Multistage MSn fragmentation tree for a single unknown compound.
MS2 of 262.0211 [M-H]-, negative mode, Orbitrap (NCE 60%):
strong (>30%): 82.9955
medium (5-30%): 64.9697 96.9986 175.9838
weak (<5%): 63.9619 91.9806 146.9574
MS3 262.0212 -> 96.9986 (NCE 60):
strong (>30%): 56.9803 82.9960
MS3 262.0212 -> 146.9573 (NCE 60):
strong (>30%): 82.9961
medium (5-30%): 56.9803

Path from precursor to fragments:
C9H12NO4S2- -(C5H9O4S)-> C4H3NS-
C9H12NO4S2- -(C5H9NO2)-> C4H3O2S2-
Question: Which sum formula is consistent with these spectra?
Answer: C9H13NO4S2
Question: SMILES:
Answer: CN(C(C)(C)C(=O)O)S(=O)(=O)c1cccs1
